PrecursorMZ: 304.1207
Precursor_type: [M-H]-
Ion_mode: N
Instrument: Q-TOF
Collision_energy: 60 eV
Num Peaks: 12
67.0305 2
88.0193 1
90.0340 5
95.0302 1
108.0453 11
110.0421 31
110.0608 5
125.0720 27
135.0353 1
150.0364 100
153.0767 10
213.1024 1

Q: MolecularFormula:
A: C14H16FN5O2
Q: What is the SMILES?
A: O=C(Cn1nnnc1C1CCOCC1)Nc1cccc(F)c1
Q: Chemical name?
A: N-(3-fluorophenyl)-2-[5-(oxan-4-yl)-1H-1,2,3,4-tetrazol-1-yl]acetamide
